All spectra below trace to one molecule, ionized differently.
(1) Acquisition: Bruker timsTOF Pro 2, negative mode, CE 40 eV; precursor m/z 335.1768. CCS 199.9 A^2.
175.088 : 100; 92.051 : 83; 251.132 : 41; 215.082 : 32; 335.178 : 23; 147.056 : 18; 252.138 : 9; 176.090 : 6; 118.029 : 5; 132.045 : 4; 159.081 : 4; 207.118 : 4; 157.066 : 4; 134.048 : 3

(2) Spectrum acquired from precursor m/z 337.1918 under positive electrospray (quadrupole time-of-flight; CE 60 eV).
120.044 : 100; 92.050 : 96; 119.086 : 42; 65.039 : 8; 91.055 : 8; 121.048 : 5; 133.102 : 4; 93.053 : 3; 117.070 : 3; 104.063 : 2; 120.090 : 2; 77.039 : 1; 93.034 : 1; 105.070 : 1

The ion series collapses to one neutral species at 336.1841 from 335.1768 as [M-H]-; 336.1845 from 337.1918 as [M+H]+.
FORMULA: C21H24N2O2
FRAGMENTS: from the [M-H]- precursor, 251.132 C17H17NO-, 215.082 C12H11N2O2-, 175.088 C10H11N2O-, 147.056 C8H7N2O-, 92.051 C6H6N-
SMILES: Cc1ccc(CCC(=O)Nc2ccc(C(=O)NC3CC3)cc2)c(C)c1
NAME: N-cyclopropyl-4-[3-(2,4-dimethylphenyl)propanamido]benzamide
